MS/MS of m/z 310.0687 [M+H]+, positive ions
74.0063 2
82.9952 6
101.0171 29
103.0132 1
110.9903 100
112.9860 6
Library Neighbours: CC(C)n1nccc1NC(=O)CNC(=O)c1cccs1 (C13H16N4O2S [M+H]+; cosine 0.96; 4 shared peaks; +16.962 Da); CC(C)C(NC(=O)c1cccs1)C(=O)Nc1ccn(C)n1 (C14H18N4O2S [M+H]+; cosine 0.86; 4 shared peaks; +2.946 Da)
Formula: C13H15N3O2S2
Fragments: 110.9903 C5H3OS+; 101.0171 C3H5N2S+; 82.9952 C4H3S+
Smiles: CC(C)C(NC(=O)c1cccs1)C(=O)Nc1nccs1
Instrument: Bruker timsTOF Pro 2
Collision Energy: 60 eV
Ccs: 169.3
